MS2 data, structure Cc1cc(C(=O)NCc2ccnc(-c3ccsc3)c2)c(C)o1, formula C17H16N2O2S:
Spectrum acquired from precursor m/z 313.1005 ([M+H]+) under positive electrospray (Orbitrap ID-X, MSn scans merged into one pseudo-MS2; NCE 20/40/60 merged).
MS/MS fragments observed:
m/z & intensité & attribution \\
313.101 & 1.00 & C17H17N2O2S+ \\
123.044 & 0.53 & C7H7O2+ \\
189.048 & 0.21 & C10H9N2S+ \\
43.018 & 0.21 & C2H3O+ \\
162.037 & 0.15 & C9H8NS+ \\
175.045 & 0.11 & C10H9NS+ \\
81.033 & 0.09 & C5H5O+ \\
53.039 & 0.08 & C4H5+ \\
217.043 & 0.05 & C11H9N2OS+ \\
78.034 & 0.05 & C5H4N+ \\
96.044 & 0.03 & C5H6NO+ \\
190.056 & 0.03 & C10H10N2S+ \\
174.037 & 0.03 & C10H8NS+ \\
130.065 & 0.02 &  \\
